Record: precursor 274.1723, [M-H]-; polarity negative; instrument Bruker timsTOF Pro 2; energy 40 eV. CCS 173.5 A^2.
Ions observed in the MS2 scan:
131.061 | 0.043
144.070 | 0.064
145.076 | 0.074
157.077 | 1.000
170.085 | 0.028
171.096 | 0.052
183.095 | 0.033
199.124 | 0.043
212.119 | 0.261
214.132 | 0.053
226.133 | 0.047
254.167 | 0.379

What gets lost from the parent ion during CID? FH (hydrogen fluoride) to 254.167. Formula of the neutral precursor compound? C16H22FN3. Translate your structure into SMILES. C(F)CCN1CCCC(c2nc3cc(C)ccc3[nH]2)C1.
